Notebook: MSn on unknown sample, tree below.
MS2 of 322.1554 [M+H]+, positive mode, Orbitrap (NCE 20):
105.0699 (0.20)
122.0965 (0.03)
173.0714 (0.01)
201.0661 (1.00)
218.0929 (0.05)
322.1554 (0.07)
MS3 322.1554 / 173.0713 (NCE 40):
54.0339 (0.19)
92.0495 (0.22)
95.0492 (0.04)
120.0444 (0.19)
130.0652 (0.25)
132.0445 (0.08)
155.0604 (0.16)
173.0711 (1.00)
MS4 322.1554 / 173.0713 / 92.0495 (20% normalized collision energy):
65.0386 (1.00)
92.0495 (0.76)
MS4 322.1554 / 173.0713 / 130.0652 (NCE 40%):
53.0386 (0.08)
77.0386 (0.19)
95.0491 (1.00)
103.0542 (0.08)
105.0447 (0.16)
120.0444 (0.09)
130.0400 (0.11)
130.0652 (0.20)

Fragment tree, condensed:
C19H20N3O2+, minus C9H11NO gives C10H9N2O+, minus CHNO gives C9H8N+
Formula	C19H19N3O2
Smiles	CC(NC(=O)CCc1nc2ccccc2c(=O)[nH]1)c1ccccc1
